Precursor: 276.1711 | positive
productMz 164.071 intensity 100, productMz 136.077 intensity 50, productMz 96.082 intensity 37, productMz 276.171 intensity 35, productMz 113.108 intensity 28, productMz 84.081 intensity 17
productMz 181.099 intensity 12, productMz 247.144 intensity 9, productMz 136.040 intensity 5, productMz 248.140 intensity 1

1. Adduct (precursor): [M+H]+
2. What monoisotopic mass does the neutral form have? 275.1634
3. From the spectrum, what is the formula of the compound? C15H21N3O2
4. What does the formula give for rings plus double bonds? 7
5. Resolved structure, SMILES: CCOc1cccc(CC(=O)NC2CC3(C2)CC3N)n1
6. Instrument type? Bruker timsTOF Pro 2
7. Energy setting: 20 eV
8. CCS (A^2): 171.1
